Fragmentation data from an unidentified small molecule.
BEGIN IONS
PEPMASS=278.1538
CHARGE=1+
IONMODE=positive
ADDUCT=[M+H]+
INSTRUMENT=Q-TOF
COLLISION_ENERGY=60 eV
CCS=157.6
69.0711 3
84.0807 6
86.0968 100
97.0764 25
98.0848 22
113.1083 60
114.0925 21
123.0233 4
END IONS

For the [M+H]+ case the neutral comes to 278.1538 - 1.0073 = 277.1465 Da.
Taking C11H23N3O3S from the 14 candidates at 10 ppm (+1.8 ppm error, RDBE 2).
Interpreting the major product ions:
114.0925 C6H12NO+, loss of C5H12N2O2S
113.1083 C6H13N2+, loss of C5H11NO3S
98.0848 C5H10N2+, loss of C6H14NO3S
97.0764 C5H9N2+, loss of C6H15NO3S
86.0968 C5H12N+, loss of C6H12N2O3S
84.0807 C5H10N+, loss of C6H14N2O3S; tetrahydropyridinium (piperidine type)
69.0711 C5H9+, loss of C6H15N3O3S
Record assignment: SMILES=CC(C)C(=O)NCCNS(=O)(=O)N1CCCCC1; formula=C11H23N3O3S
